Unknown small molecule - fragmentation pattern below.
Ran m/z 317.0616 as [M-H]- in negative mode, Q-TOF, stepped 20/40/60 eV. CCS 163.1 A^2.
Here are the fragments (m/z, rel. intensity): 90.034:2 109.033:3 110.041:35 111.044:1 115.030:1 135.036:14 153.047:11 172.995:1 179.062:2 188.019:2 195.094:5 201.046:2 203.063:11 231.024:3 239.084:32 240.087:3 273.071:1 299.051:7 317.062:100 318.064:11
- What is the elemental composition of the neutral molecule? C12H15FN2O5S
- Suggested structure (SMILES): CS(=O)(=O)Nc1ccc(F)cc1C(=O)NCCCC(=O)O
